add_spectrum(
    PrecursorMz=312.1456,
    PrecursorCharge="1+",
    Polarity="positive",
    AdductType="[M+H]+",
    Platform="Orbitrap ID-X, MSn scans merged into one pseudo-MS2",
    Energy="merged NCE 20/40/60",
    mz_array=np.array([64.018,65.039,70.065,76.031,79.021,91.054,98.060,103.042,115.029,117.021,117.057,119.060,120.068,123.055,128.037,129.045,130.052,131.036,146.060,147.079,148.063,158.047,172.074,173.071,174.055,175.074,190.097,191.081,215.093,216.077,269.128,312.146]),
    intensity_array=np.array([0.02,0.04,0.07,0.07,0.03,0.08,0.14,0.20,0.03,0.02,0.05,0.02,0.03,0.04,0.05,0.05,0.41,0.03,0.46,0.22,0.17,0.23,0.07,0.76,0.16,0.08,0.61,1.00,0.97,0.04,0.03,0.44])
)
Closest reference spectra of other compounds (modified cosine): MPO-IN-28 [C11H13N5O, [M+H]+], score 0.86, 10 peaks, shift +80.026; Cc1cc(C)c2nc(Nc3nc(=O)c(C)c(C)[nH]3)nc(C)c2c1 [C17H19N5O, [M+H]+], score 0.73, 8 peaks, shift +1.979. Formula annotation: C16H17N5O2. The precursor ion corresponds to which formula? C16H18N5O2+. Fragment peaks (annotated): 190.097 C10H12N3O+; 173.071 C10H9N2O+; 158.047 C9H6N2O+; 147.079 C8H9N3+; 130.052 C8H6N2+. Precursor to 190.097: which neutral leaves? C6H6N2O. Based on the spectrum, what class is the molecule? Diazanaphthalenes / Benzodiazines. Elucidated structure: c12cc(OC)ccc1c(C)nc(Nc1nc(=O)c(C)c(C)[nH]1)n2.
